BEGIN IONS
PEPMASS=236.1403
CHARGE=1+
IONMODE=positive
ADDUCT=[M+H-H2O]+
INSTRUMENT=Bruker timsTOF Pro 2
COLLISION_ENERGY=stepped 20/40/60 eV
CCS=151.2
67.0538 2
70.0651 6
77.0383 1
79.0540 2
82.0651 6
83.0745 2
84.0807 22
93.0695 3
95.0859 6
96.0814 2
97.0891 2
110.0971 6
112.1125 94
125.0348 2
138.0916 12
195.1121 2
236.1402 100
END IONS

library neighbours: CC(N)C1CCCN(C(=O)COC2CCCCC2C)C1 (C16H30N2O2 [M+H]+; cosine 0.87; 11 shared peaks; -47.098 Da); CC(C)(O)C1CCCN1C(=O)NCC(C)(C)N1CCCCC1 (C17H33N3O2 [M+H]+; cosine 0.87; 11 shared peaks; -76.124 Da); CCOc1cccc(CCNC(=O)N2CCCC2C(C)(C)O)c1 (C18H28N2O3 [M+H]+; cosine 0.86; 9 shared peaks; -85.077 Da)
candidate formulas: C12H19N3O3 (+3.7 ppm), C10H16FN7 (-6.1 ppm), C7H20ClN7O (+7.1 ppm), C9H23N3O3S (-9.6 ppm); 9 CHNOPSFCl formulas within 10 ppm
formula: C12H19N3O3
fragments: 138.0916 C8H12NO+, 112.1125 C7H14N+, 110.0971 C7H12N+, 95.0859 C7H11+, 84.0807 C5H10N+, 82.0651 C5H8N+, 70.0651 C4H8N+
diagnostic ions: 84.0807 = tetrahydropyridinium (piperidine type)
smiles: Cc1nocc1NC(=O)N1CCCCC1C(C)O
